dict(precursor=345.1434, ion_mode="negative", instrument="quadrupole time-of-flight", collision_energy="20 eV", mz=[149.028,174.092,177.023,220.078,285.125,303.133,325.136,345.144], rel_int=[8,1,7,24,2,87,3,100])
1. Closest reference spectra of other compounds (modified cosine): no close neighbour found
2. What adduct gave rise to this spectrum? [M-H]-
3. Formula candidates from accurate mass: C16H21F3N2O3 (+0.7 ppm), C21H24ClFO (+2.0 ppm), C15H29Cl2FO3 (+8.4 ppm), C12H28Cl2N4O3 (-9.2 ppm); 66 CHNOPSFCl formulas within 10 ppm
4. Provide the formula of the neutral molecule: C16H21F3N2O3
5. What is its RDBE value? 6
6. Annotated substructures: amide; benzene ring; trifluoromethyl
7. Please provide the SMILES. CC(=O)NC(C)C(=O)NCc1ccc(OC(C)C)cc1C(F)(F)F
